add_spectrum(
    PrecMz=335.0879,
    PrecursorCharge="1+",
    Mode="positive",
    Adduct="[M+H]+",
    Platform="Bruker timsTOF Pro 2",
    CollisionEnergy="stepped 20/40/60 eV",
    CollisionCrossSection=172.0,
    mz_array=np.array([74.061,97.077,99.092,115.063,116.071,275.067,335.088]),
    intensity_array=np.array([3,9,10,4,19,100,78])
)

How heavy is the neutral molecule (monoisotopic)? 334.0799. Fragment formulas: 275.067 C11H13F2N2O2S+; 116.071 C5H10NO2+; 99.092 C5H11N2+. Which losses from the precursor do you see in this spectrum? C2H4O2 (acetic acid) to 275.067. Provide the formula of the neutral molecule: C13H16F2N2O4S. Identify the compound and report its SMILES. O=C(O)CCN1CCN(S(=O)(=O)c2cc(F)ccc2F)CC1.
